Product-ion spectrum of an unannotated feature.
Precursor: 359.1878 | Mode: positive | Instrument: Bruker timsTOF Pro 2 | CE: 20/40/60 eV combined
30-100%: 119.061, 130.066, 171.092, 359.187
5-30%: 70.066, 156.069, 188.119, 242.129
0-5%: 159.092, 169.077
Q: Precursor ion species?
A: [M+H]+
Q: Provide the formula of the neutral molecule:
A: C22H22N4O
Q: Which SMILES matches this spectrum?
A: O=C(CCn1ccc2ccccc21)N1CCCC1c1nc2ccccc2[nH]1
Q: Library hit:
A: 1-[2-(1H-1,3-benzodiazol-2-yl)pyrrolidin-1-yl]-3-(1H-indol-1-yl)propan-1-one
